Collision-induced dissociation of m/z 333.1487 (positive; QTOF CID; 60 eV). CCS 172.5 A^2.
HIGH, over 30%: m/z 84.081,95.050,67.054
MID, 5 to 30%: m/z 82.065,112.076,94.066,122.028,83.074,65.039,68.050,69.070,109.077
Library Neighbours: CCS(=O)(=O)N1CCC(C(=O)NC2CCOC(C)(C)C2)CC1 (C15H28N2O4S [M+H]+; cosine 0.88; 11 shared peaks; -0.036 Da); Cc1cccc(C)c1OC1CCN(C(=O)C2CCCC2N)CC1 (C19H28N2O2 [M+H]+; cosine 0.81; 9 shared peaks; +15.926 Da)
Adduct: [M+H]+
Neutral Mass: 332.1406
Formula: C14H24N2O5S
Fragments: 95.050 C6H7O+; 84.081 C5H10N+; 67.054 C5H7+
Diagnostic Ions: 84.081 = tetrahydropyridinium (piperidine type)
Smiles: CCS(=O)(=O)N1CCC(C(=O)NC2CCCC2C(=O)O)CC1
